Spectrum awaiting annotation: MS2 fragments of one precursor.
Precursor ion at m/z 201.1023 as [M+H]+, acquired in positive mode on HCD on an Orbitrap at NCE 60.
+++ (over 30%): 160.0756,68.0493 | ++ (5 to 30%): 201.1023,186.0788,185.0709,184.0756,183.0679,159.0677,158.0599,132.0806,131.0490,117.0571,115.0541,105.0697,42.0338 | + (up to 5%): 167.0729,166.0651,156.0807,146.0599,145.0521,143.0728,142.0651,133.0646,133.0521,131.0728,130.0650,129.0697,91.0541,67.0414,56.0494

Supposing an [M+H]+ ion, M works out to 201.1023 - 1.0073 = 200.0950 Da.
Considering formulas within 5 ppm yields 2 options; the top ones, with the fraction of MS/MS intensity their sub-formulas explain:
C12H12N2O +0.3 ppm, 99%
C4H14ClFN6 -1.1 ppm, 21%
The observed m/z 160.0756 matches C10H10NO+, which is contained in C12H12N2O and absent from C4H14ClFN6.
Most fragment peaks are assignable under C12H12N2O, so it is kept (+0.3 ppm, RDBE 8).
Key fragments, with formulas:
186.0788 C11H10N2O+, loss of a methyl radical (CH3)
185.0709 C11H9N2O+, loss of CH4
184.0756 C12H10NO+, loss of ammonia (H3N)
160.0756 C10H10NO+, loss of acetonitrile (C2H3N)
132.0806 C9H10N+, loss of C3H3NO
68.0493 C4H6N+, loss of C8H7NO
42.0338 C2H4N+, loss of C10H9NO
Fragment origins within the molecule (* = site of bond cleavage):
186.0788 *C1=NCCc2c1[nH]c1cc(O)ccc21
185.0709 *C1=NCCc2c1[nH]c1cc(O)ccc21
160.0756 *CCc1c(*)[nH]c2cc(O)ccc12
68.0493 *CCN=C(*)C
Biosynthetic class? Alkaloids / Tryptophan alkaloids
Answer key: harmalol (C12H12N2O); SMILES CC1=NCCc2c1[nH]c1cc(O)ccc21
